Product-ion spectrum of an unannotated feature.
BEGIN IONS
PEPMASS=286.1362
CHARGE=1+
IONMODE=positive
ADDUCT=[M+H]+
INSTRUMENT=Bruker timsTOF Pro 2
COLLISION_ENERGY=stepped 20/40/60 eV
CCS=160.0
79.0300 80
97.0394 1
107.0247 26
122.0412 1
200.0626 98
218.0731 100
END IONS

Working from [M+H]+: M = 286.1362 - 1.0073 = 285.1289 Da.
Within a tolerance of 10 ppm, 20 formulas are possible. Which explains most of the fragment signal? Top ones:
C13H17F2N3O2 +0.1 ppm, 100%
C16H16FN3O +4.1 ppm, 100%
C8H20FN5O3S +6.4 ppm, 99%
C19H15N3 +8.2 ppm, 91%
Same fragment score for C16H16FN3O and C13H17F2N3O2; reported formula C16H16FN3O (error +4.1 ppm, RDBE 10).
Proposed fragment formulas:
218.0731 C11H9FN3O+, loss of C5H8
200.0626 C11H7FN3+, loss of C5H10O
107.0247 C5H3N2O+, loss of C11H14FN
Bond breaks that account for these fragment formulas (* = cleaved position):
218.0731 *N(C(=O)c1cnccn1)c1ccccc1F
107.0247 *C(=O)c1cnccn1
The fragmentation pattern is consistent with O=C(c1cnccn1)N(c1ccccc1F)C1CCCC1, formula C16H16FN3O.
